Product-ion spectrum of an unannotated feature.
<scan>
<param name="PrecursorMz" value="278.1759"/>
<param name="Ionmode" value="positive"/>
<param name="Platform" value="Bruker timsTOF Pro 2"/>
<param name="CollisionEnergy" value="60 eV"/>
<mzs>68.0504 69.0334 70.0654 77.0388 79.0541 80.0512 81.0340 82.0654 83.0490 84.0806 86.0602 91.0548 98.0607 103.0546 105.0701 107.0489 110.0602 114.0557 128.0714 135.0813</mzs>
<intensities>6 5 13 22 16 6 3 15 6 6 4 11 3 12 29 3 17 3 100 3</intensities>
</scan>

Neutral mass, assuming [M+H]+: 278.1759 - 1.0073 = 277.1686 Da.
Even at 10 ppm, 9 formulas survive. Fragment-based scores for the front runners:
C13H24FNO4 -1.1 ppm, 59%
C16H23NO3 +3.0 ppm, 98%
C14H20FN5 -6.0 ppm, 58%
C10H24N5O2P +6.7 ppm, 73%
C9H20FN7O2 +8.6 ppm, 72%
The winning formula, C16H23NO3, shows a +3.0 ppm deviation and RDBE 6.
Fragment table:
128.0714 C6H10NO2+, loss of C10H14O
110.0602 C6H8NO+, loss of C10H16O2
105.0701 C8H9+, loss of C8H15NO3
82.0654 C5H8N+, loss of C11H16O3
79.0541 C6H7+, loss of C10H17NO3
77.0388 C6H5+, loss of C10H19NO3; phenyl
70.0654 C4H8N+, loss of C12H16O3; pyrrolinium (proline/pyrrolidine immonium)
The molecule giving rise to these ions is Cc1ccc(C)c(OCCCN2CCC(C(=O)O)C2)c1 (C16H23NO3).
